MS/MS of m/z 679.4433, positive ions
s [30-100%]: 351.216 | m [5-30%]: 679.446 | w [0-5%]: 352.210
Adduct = [2M+Na]+
Formula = C19H28N4O
Precursor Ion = C38H56N8NaO2+
Fragments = 351.216 C19H28N4NaO+
Instrument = Bruker timsTOF Pro 2
Collision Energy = 20 eV
Ccs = 284.4
